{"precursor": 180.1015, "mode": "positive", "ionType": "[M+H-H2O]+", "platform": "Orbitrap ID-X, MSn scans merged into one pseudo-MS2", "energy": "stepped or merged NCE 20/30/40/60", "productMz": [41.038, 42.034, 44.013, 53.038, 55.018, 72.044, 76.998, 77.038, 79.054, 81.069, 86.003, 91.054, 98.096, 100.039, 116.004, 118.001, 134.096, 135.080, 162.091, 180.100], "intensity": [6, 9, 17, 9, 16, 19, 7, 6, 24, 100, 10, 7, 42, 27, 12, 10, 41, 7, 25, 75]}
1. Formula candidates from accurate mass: C8H17F2NS (-1.0 ppm), C10H15NO3 (-2.1 ppm), C5H16ClN5O (+2.3 ppm)
2. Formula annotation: C10H15NO3
3. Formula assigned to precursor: C10H14NO2+
4. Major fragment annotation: 162.091 C10H12NO+, 134.096 C9H12N+, 98.096 C6H12N+, 55.018 C3H3O+, 42.034 C2H4N+
5. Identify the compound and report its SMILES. CC(C)(C)c1cnc(CCC(=O)O)o1
